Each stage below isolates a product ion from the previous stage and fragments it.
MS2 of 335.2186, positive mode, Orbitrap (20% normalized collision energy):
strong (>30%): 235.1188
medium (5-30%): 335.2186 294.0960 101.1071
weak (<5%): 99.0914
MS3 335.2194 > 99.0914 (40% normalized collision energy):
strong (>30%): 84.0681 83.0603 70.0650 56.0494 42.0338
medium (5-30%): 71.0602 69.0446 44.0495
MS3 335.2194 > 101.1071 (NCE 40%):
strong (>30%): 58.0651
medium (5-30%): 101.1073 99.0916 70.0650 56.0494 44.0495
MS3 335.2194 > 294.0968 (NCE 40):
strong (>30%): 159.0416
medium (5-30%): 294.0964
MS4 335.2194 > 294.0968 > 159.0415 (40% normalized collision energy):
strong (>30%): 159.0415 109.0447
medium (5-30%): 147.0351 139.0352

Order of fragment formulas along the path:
C16H27N6O2+ -(C11H16N4O2)-> C5H11N2+
C16H27N6O2+ -(C11H14N4O2)-> C5H13N2+
C16H27N6O2+ -(CH15N)-> C15H12N5O2+ -(C7H7N2O)-> C8H5N3O+
Question: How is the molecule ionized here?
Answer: [M+H]+
Question: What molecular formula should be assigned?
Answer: C16H26N6O2
Question: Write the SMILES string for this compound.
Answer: CN1CCN(C(=O)Cc2[nH]ncc2C(=O)N2CCN(C)CC2)CC1
